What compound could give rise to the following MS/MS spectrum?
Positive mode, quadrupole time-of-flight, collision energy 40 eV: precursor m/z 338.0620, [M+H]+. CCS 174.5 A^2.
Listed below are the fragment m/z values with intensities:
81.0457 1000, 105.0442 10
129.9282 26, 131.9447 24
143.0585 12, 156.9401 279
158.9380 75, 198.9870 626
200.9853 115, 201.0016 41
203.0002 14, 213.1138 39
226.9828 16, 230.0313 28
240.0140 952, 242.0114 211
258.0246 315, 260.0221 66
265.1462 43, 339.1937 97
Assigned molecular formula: C13H16BrN5O. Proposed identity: 5-bromo-N-[(1H-imidazol-4-yl)methyl]-N-methyl-2-(propan-2-yl)pyrimidine-4-carboxamide. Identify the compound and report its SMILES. CC(C)c1ncc(Br)c(C(=O)N(C)Cc2c[nH]cn2)n1.
